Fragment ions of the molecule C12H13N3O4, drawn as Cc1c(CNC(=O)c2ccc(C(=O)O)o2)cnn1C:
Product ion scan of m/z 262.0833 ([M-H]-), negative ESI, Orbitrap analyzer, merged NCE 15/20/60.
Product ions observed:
large (>30%): 110.0244	218.0930
medium (5-30%): 41.9981	64.0188	65.0266	66.0344	109.0166
small (<5%): 262.0828
